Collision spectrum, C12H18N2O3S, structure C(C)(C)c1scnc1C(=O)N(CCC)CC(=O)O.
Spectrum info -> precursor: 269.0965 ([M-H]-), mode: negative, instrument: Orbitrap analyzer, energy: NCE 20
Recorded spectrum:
strong (>30%): 99.027 152.017 [C7H6NOS-] 225.106 [C11H17N2OS-] 269.096 [C12H17N2O3S-]
medium (5-30%): 57.975 126.038 [C6H8NS-] 183.059 [C8H11N2OS-] 191.118 210.083 [C10H14N2OS-]
weak (<5%): 182.051 [C8H10N2OS-] 198.095
